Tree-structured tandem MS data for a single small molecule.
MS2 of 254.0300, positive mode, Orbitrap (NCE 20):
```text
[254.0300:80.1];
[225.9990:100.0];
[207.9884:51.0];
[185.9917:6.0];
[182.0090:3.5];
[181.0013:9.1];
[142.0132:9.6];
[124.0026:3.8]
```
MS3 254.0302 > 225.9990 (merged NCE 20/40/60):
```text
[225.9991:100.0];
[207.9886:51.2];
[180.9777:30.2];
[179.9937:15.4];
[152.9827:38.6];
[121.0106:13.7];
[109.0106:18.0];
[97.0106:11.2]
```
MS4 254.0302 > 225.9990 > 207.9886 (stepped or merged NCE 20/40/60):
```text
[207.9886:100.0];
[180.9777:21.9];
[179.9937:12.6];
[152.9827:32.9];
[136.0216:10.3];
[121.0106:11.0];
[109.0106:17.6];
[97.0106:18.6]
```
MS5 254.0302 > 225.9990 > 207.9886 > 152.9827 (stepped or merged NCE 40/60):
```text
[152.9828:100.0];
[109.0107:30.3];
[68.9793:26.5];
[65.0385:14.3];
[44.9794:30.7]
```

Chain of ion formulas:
C11H12NO2S2+ -(C2H4)-> C9H8NO2S2+ -(H2O)-> C9H6NOS2+ -(C2HNO)-> C7H5S2+
Q: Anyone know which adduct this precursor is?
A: [M+H]+
Q: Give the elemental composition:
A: C11H11NO2S2
Q: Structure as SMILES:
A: CCOC(=O)c1c(-c2cccs2)csc1N
